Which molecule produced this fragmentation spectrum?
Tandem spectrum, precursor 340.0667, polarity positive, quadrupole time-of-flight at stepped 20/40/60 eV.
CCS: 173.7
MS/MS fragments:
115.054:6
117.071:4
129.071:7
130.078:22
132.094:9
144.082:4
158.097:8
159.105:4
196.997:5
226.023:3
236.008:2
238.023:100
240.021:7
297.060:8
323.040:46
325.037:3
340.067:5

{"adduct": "[M+H]+", "neutral_losses": "H3N (ammonia) to 323.040", "formula": "C14H18BrN3O2", "smiles": "Cc1cc(Br)c2c(c1)CN(CCC(=O)NC(N)=O)CC2"}
